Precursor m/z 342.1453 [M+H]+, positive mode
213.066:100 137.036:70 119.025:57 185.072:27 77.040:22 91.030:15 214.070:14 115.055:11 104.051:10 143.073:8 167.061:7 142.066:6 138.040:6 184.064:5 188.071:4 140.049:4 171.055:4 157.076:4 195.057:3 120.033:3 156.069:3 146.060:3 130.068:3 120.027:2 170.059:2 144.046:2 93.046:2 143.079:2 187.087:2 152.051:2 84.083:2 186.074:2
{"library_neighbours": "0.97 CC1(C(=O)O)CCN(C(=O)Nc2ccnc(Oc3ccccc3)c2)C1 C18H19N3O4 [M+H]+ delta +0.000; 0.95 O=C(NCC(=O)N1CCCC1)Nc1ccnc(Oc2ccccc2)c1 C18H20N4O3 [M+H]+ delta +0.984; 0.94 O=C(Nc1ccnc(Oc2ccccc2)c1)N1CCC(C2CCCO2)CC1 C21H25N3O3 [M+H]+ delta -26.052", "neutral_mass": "341.1376", "formula": "C18H19N3O4", "fragments": "213.066 C12H9N2O2+; 137.036 C6H5N2O2+; 119.025 C6H3N2O+", "groups": "carboxylic acid; urea; benzene ring; pyridine; piperidine", "smiles": "O=C(O)C1CCN(C(=O)Nc2ccnc(Oc3ccccc3)c2)CC1", "instrument": "Bruker timsTOF Pro 2", "collision_energy": "60 eV", "ccs": "186.5"}
